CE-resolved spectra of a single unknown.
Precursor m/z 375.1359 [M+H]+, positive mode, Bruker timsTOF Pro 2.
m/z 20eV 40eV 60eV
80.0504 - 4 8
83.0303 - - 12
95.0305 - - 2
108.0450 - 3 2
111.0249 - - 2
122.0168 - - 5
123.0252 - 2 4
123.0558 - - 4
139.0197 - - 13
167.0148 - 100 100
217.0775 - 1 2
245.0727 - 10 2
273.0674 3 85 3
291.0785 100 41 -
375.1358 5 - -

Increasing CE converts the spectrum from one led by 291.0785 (C14H12FN2O4+) to one led by 167.0148 (C8H4FO3+).
- Annotated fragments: 291.0785 C14H12FN2O4+, 273.0674 C14H10FN2O3+, 245.0727 C13H10FN2O2+, 167.0148 C8H4FO3+, 139.0197 C7H4FO2+
- From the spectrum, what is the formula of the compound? C19H19FN2O5
- Elucidated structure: O=C(O)c1ccc(C(=O)NCc2ccnc(OC3CCOCC3)c2)c(F)c1
